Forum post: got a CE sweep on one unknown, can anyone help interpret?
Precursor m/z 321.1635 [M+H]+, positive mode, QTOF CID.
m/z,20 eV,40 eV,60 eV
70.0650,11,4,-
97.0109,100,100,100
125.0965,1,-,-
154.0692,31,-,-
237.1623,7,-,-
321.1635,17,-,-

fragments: 154.0692 C8H12NS+; 97.0109 C5H5S+; 70.0650 C4H8N+
formula: C17H24N2O2S
smiles: CC1(C)C(NC(=O)N(Cc2cccs2)C2CC2)C2CCOC21
